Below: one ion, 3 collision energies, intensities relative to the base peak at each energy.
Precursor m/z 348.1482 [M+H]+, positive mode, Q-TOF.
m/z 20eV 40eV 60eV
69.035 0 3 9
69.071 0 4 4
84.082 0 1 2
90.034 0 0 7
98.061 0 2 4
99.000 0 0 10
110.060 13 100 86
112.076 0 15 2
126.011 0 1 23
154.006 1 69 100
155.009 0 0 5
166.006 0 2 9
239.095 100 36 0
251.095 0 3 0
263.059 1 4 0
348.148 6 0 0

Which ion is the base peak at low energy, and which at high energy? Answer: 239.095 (C12H16ClN2O+) and 154.006 (C7H5ClNO+), respectively.
Question: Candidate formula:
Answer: C18H22ClN3O2
Question: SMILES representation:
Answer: c1(C(=O)N2CCCCC2)ccc(NCc2nc(C)c(C)o2)cc1Cl
